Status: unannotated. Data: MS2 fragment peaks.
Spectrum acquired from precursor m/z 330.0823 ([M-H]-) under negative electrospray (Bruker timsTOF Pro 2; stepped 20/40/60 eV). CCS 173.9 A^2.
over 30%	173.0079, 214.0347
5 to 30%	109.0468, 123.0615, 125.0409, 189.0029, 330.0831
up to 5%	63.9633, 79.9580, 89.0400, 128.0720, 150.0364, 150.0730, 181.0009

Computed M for [M-H]-: 330.0823 + 1.0073 = 331.0896
Of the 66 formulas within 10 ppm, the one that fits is C14H18FNO5S (+1.8 ppm, RDBE 6).
Major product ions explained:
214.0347 C9H9FNO2S-, loss of C5H8O3
173.0079 C7H6FO2S-, loss of C7H11NO3
109.0468 C7H6F-, loss of C7H11NO5S
89.0400 C7H5-, loss of C7H12FNO5S
Fragmentation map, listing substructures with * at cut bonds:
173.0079 *S(=O)(=O)c1ccc(C)c(F)c1
109.0468 *c1ccc(C)c(F)c1
89.0400 *c1ccc(C)c(*)c1
ID: Cc1ccc(S(=O)(=O)N2CC(C)(C)OCC2C(=O)O)cc1F  FORMULA: C14H18FNO5S
